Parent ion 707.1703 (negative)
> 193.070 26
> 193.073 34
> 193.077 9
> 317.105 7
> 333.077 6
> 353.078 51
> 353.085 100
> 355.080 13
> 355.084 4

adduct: [2M-H]-
formula: C15H16ClFN4O3
smiles: C(=O)(NCC1CCOC1c1ncn[nH]1)c1c(F)cc(OC)cc1Cl
instrument: Bruker timsTOF Pro 2
collision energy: 40 eV
ccs: 239.6
